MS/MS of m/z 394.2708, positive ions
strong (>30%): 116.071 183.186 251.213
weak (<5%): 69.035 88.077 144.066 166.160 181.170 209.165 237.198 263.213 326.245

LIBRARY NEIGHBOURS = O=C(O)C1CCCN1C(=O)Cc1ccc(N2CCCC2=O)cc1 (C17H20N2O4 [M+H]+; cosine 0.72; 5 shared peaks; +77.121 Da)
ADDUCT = [M+H]+
FORMULA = C21H35N3O4
PRECURSOR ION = C21H36N3O4+
GROUPS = amide, methoxy, piperidine
SMILES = COCC(=O)NC(C)C(=O)N1CCCC(C2CCN(C(=O)C3CC3)CC2)CC1
INSTRUMENT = Bruker timsTOF Pro 2
COLLISION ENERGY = 40 eV
CCS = 189.5
